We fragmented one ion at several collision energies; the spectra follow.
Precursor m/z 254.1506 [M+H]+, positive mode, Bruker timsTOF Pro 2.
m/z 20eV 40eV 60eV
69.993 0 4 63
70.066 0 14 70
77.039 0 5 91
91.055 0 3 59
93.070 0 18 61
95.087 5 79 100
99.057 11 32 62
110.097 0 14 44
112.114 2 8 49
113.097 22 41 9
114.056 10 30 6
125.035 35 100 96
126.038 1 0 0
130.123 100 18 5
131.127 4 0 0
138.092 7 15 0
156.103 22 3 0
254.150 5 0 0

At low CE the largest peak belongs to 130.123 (C7H16NO+); by high CE, 95.087 (C7H11+) is largest.
{"fragments": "156.103 C8H14NO2+, 138.092 C8H12NO+, 130.123 C7H16NO+, 125.035 C5H5N2O2+, 114.056 C5H8NO2+, 113.097 C7H13O+, 112.114 C7H14N+, 110.097 C7H12N+", "formula": "C12H19N3O3", "smiles": "Cc1cc(NC(=O)N2CCCC2CCCO)no1"}
